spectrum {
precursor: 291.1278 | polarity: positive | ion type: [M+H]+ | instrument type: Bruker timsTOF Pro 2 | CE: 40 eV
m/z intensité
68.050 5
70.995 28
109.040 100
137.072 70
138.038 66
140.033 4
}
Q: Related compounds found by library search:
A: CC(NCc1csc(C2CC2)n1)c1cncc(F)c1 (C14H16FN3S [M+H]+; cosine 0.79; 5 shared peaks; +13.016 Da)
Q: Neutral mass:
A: 290.1201
Q: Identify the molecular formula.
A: C14H18N4OS
Q: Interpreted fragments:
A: 138.038 C7H8NS+, 137.072 C7H9N2O+, 109.040 C5H5N2O+
Q: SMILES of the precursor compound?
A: C(NC(=O)c1cc(C)nn1CC)c1csc(C2CC2)n1
